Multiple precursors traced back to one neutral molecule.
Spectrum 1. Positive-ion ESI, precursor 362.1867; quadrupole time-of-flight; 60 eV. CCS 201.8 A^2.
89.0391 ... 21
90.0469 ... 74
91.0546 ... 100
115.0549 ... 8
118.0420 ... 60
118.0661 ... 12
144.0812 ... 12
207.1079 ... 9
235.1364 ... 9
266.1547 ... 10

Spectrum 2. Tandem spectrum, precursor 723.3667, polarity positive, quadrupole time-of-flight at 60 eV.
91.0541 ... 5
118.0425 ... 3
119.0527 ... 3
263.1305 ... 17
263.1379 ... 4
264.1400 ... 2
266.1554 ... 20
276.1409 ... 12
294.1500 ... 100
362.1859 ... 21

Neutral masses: 361.1794 from 362.1867 as [M+H]+, 361.1797 from 723.3667 as [2M+H]+.
Formula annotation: C22H23N3O2. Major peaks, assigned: from the [2M+H]+ precursor, 362.1859 C22H24N3O2+, 294.1500 C19H20NO2+, 276.1409 C19H18NO+, 266.1554 C18H20NO+, 91.0541 C7H7+. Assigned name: (1-{4-[(1H-imidazol-1-yl)methyl]benzoyl}-3-phenylpyrrolidin-3-yl)methanol. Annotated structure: O=C(c1ccc(Cn2ccnc2)cc1)N1CCC(CO)(c2ccccc2)C1.
